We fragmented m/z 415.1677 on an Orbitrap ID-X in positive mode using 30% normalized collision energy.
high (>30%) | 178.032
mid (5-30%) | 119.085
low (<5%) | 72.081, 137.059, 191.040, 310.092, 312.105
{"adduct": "[M+H]+", "formula": "C22H26N2O4S", "precursor_ion": "C22H27N2O4S+", "fragments": "178.032 C9H8NOS+, 119.085 C9H11+, 72.081 C4H10N+", "class": "Organoheterocyclic compounds > Benzothiazepines", "smiles": "COc1ccc(C2Sc3ccccc3N(CCN(C)C)C(=O)C2OC(C)=O)cc1", "name": "diltiazem"}
